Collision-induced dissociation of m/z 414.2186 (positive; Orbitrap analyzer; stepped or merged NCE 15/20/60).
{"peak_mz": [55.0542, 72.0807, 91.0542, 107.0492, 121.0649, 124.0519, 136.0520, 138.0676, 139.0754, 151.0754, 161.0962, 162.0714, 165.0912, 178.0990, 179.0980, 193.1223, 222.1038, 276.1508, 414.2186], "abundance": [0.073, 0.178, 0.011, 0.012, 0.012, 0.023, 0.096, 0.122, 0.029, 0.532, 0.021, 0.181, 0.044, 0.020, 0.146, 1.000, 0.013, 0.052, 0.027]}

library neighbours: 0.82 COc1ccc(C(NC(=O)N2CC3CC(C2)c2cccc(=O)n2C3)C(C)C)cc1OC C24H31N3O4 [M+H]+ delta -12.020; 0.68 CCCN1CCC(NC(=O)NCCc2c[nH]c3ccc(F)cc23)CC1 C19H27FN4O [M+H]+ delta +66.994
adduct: [M+H]+
formula: C23H28FN3O3
precursor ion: C23H29FN3O3+
fragments: 193.1223 C12H17O2+; 162.0714 C10H9FN+; 151.0754 C9H11O2+
smiles: COc1ccc(C(NC(=O)NCCc2c[nH]c3ccc(F)cc23)C(C)C)cc1OC
